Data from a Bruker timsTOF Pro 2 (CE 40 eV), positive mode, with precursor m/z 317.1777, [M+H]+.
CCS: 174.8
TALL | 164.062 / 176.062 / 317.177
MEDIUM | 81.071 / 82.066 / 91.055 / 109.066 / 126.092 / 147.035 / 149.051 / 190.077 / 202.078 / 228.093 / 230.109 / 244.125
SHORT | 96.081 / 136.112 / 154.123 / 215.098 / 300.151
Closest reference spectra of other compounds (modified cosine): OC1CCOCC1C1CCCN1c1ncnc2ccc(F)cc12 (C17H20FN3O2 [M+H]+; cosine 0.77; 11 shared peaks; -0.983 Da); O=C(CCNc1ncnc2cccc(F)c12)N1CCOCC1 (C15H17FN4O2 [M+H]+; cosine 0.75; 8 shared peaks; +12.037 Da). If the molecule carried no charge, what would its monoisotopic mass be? 316.1699. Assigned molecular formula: C17H21FN4O. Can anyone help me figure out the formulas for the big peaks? 176.062 C9H7FN3+; 164.062 C8H7FN3+; 149.051 C8H6FN2+. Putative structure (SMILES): NC1CCOC1C1CCN(c2ncnc3c(F)cccc23)CC1. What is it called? rac-(2R,3S)-2-[1-(8-fluoroquinazolin-4-yl)piperidin-4-yl]oxolan-3-amine.
